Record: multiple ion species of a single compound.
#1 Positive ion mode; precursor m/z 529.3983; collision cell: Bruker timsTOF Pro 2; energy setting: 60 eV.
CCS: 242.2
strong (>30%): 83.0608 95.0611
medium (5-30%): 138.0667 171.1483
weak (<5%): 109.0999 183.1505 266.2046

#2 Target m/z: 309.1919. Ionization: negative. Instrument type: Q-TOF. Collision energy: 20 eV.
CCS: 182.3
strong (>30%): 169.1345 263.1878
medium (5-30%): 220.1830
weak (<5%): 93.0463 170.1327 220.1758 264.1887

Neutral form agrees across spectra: 264.1955 from 529.3983 as [2M+H]+, 264.1937 from 309.1919 as [M+HCOO]-.
FORMULA: C14H24N4O
FRAGMENTS: from the [M+HCOO]- precursor, 263.1878 C14H23N4O-; 169.1345 C9H17N2O-
SMILES: c1(CNC(=O)NCC2CCC(C)CC2)c[nH]nc1C
